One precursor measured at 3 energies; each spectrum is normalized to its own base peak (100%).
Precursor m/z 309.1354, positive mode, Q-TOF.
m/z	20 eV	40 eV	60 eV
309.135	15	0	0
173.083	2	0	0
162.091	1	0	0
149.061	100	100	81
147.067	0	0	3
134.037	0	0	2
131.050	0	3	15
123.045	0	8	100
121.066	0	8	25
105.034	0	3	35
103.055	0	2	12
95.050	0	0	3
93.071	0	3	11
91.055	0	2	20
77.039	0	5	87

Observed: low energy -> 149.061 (C9H9O2+) base peak; high energy -> 123.045 (C7H7O2+) base peak.
adduct: [M+H]+
fragments: 149.061 C9H9O2+, 131.050 C9H7O+, 123.045 C7H7O2+, 121.066 C8H9O+, 105.034 C7H5O+, 103.055 C8H7+, 93.071 C7H9+, 91.055 C7H7+
formula: C17H16N4O2
smiles: CN(Cc1ccc2c(c1)OCCO2)c1ccc2nccnc2n1
